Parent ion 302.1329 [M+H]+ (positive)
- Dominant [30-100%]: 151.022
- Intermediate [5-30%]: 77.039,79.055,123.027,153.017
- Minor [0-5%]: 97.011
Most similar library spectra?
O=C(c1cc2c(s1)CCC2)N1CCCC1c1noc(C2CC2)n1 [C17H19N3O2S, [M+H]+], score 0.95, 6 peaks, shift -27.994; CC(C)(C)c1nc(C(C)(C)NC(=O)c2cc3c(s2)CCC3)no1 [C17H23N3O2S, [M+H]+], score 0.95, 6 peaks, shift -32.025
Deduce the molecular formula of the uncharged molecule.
C16H19N3OS
Fragmentation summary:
151.022 C8H7OS+, 123.027 C7H7S+
Any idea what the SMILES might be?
O=C(c1cc2c(s1)CCC2)N1CCCC(n2ccnc2)C1
Which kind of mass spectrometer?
Bruker timsTOF Pro 2
Which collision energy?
60 eV
Collision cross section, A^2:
175.1
